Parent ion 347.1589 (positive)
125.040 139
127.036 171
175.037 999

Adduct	[M+H]+
Neutral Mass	346.1504
Candidate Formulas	C19H23FN2OS (+0.3 ppm), C15H26ClF3O3 (-1.8 ppm), C11H27FN4O3S2 (+2.2 ppm), C16H21F3N2O3 (+3.5 ppm), C21H21F3O (-8.2 ppm); 65 CHNOPSFCl formulas within 10 ppm
Formula	C16H21F3N2O3
Fragments	175.037 C8H6F3O+; 127.036 C7H5F2+
Groups	amide, benzene ring, trifluoromethyl
Smiles	CC(=O)NCCC(=O)NCc1ccc(OC(C)C)cc1C(F)(F)F
Instrument	Bruker timsTOF Pro 2
Collision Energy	60 eV
Ccs	185.1
